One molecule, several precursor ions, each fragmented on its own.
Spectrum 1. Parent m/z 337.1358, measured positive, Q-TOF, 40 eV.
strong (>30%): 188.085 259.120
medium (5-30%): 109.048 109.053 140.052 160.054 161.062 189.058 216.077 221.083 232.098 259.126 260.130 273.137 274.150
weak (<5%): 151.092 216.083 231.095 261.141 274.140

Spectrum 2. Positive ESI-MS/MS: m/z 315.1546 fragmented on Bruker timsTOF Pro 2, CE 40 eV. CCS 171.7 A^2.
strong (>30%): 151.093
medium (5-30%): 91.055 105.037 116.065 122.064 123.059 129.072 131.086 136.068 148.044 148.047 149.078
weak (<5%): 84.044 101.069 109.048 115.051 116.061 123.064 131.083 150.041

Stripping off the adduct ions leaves 314.1466 from 337.1358 as [M+Na]+; 314.1473 from 315.1546 as [M+H]+.
formula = C15H23FN2O2S
fragments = from the [M+H]+ precursor, 151.093 C10H12F+, 148.044 C5H10NO2S+, 136.068 C9H9F+, 123.059 C3H11N2OS+, 105.037 C4H9OS+
smiles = O=S(C)CC(C)NC(=O)NC(C)c1cc(C)c(F)c(C)c1
